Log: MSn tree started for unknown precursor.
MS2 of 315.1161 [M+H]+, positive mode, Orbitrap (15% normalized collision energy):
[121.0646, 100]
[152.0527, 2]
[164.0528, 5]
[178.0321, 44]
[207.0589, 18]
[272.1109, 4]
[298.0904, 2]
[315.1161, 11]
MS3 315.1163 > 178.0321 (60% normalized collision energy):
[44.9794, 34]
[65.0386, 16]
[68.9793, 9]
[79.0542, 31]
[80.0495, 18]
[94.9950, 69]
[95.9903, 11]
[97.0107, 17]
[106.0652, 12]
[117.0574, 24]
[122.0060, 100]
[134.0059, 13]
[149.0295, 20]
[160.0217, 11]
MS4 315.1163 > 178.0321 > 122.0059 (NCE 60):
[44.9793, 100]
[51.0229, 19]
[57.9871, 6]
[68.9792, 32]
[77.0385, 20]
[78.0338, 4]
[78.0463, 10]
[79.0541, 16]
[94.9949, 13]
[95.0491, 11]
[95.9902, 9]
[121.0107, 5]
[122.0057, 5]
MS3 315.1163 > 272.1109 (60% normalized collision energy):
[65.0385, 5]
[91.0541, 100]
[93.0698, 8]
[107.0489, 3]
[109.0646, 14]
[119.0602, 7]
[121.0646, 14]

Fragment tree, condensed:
C17H19N2O2S+ -(C8H11NO)-> C9H8NOS+ -(C3H4O)-> C6H4NS+
C17H19N2O2S+ -(CHNO)-> C16H18NOS+
1. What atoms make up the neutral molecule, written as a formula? C17H18N2O2S
2. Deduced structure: CCn1c(C(=O)NCc2ccccc2OC)cc2sccc21
3. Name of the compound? 4-ETHYL-N-[(2-METHOXYPHENYL)METHYL]-4H-THIENO[3,2-B]PYRROLE-5-CARBOXAMIDE
